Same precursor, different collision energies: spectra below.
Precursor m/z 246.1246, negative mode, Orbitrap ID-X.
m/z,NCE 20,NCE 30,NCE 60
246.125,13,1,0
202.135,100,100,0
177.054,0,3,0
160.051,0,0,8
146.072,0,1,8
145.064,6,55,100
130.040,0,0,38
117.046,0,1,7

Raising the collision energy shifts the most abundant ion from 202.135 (C12H16N3-) to 145.064 (C8H7N3-).
Question: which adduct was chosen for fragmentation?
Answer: [M-H]-
Question: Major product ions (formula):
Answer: 202.135 C12H16N3-, 145.064 C8H7N3-, 130.040 C7H4N3-
Question: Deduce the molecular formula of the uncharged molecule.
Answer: C13H17N3O2
Question: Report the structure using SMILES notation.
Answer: Cc1cc(C(=O)O)c2c(C)nn(C(C)(C)C)c2n1
